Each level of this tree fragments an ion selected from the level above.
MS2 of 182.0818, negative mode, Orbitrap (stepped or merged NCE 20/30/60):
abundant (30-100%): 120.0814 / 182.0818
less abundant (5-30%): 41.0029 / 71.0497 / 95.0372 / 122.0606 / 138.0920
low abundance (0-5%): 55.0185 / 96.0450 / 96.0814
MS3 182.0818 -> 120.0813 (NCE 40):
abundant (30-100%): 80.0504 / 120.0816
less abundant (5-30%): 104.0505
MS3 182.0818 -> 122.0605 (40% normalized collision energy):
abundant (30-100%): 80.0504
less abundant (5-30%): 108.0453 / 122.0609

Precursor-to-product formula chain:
C9H12NO3- -(CH2O3)-> C8H10N-
C9H12NO3- -(C2H4O2)-> C7H8NO-
Adduct: [M-H]-
Formula: C9H13NO3
Smiles: Cc1noc(C)c1C(C)CC(=O)O
